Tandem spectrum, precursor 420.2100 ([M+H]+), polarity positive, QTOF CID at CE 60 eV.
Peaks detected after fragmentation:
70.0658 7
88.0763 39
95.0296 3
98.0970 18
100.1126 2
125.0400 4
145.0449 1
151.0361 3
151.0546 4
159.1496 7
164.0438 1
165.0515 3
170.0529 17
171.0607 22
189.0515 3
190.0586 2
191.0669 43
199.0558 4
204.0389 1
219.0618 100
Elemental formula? C22H27F2N3O3. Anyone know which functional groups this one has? alcohol; tertiary amine; urea; benzene ring; piperazine; aryl fluoride. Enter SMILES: CC1(C)CN(C(=O)NCc2ccc(Oc3ccccc3F)c(F)c2)CCN1CCO. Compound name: N-{[3-fluoro-4-(2-fluorophenoxy)phenyl]methyl}-4-(2-hydroxyethyl)-3,3-dimethylpiperazine-1-carboxamide.
